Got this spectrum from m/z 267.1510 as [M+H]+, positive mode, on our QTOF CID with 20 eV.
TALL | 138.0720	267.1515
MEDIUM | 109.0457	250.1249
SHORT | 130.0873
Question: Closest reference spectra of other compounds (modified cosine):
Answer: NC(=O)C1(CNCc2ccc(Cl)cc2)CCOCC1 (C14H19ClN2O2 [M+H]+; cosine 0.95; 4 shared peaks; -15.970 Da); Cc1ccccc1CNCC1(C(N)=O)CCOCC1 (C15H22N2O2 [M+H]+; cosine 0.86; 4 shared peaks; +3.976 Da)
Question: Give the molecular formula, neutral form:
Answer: C14H19FN2O2
Question: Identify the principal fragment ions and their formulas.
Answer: 250.1249 C14H17FNO2+; 138.0720 C8H9FN+; 130.0873 C6H12NO2+; 109.0457 C7H6F+
Question: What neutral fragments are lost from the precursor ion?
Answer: H3N (ammonia) to 250.1249
Question: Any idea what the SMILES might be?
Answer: NC(=O)C1(CNCc2cccc(F)c2)CCOCC1
